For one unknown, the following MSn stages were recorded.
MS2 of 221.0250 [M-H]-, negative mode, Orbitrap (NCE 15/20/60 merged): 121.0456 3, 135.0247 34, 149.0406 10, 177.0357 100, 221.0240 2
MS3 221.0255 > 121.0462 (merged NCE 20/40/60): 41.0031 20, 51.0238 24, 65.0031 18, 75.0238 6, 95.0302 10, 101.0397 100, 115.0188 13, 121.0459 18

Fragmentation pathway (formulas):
C11H6FO4- -(C3O4)-> C8H6F-
{"formula": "C11H7FO4", "name": "7-fluoro-4-methyl-2-oxo-2H-chromene-3-carboxylic acid", "smiles": "Cc1c(C(=O)O)c(=O)oc2cc(F)ccc12"}
